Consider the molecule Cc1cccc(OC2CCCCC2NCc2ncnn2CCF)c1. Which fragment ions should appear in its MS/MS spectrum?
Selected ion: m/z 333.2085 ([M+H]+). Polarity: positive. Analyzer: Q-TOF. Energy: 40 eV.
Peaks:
Tall (30-100%): 81.070, 110.097, 116.062 | Medium (5-30%): 70.041, 79.055, 121.065, 189.128, 218.154
CCS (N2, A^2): 182.8
